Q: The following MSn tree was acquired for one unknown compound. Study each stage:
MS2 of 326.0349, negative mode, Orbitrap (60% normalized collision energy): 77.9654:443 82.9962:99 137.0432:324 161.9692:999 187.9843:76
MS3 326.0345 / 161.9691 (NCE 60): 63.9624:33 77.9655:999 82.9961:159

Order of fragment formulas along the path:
C14H16NO2S3-, minus C10H12S gives C4H4NO2S2-
- PRECURSOR_TYPE: [M-H]-
- Empirical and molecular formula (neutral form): C14H17NO2S3
- What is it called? N-{2-[(2-methylbenzyl)sulfanyl]ethyl}-2-thiophenesulfonamide
- Compound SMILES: c1ccc(S(=O)(=O)NCCSCc2ccccc2C)s1
